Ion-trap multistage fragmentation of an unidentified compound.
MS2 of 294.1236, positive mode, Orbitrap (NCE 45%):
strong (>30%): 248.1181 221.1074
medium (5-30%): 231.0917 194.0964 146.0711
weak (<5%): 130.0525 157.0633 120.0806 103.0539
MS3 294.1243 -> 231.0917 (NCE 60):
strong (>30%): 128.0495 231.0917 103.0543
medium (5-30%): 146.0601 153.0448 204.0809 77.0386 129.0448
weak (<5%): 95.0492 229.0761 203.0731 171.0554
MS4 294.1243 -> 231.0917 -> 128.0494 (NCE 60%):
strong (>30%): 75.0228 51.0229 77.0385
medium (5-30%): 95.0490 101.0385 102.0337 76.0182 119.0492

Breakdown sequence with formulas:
C17H16N3O2+ -(CH5NO2)-> C16H11N2+ -(C7H5N)-> C9H6N+
Question: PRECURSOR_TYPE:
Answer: [M+H]+
Question: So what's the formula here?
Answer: C17H15N3O2
Question: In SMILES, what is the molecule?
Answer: O=C(O)C(Cc1ccccc1)Nc1ncnc2ccccc12
Question: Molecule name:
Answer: 3-phenyl-2-[(quinazolin-4-yl)amino]propanoicacid
